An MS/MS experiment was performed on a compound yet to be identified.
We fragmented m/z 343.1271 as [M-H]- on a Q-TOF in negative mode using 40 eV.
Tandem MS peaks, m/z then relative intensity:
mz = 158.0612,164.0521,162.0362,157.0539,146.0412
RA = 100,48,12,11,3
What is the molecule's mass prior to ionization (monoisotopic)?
344.1336
Precursor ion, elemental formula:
C19H17F2N2O2-
Main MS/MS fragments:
164.0521 C9H7FNO-, 162.0362 C9H5FNO-, 158.0612 C10H8NO-, 146.0412 C9H5FN-
Identify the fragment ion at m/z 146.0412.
C9H5FN-
Which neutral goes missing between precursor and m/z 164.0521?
C10H10FNO
Molecular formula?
C19H18F2N2O2
Rings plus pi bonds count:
11
Annotated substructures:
amide; lactam; benzene ring; aryl fluoride
Best-matching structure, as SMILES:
CC(NC(=O)CCc1ccc(F)cc1F)c1ccc2c(c1)CC(=O)N2
